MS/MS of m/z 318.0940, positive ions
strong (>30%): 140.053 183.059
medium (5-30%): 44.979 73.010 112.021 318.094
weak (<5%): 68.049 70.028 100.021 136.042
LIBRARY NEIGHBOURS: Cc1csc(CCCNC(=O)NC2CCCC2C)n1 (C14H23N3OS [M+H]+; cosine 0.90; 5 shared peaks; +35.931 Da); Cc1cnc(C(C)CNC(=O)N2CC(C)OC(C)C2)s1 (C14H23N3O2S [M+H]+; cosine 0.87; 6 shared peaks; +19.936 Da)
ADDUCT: [M+H]+
CANDIDATE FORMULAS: C12H19N3O3S2 (-0.2 ppm), C15H15F4NS (+1.9 ppm), C12H14ClF2N5O (+3.9 ppm); 29 CHNOPSFCl formulas within 5 ppm
FORMULA: C12H19N3O3S2
RDBE: 5
GROUPS: sulfone; urea; thiazole
SMILES: n1c(C)csc1C(CC)NC(=O)N1CCS(=O)(=O)CC1
INSTRUMENT: Orbitrap ID-X
COLLISION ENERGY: merged NCE 20/30/60
